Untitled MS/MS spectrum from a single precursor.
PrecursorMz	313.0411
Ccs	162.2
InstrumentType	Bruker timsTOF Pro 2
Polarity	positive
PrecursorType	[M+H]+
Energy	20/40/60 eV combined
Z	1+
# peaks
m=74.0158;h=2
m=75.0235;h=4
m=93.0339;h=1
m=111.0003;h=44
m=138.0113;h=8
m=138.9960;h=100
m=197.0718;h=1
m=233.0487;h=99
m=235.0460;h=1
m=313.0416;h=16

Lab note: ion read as [M+H]+, so M = 313.0411 - 1.0073 = 312.0338 Da.
Of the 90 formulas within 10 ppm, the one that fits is C13H13ClN2O3S (+0.9 ppm, RDBE 8).
What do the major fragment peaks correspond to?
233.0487 C12H10ClN2O+, loss of CH4O2S
138.9960 C5H3N2OS+, loss of C8H11ClO2
111.0003 C6H4Cl+, loss of C7H10N2O3S
75.0235 C6H3+, loss of C7H11ClN2O3S
The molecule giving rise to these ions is CS(=O)(=O)C1(c2noc(-c3ccccc3Cl)n2)CCC1 (C13H13ClN2O3S).
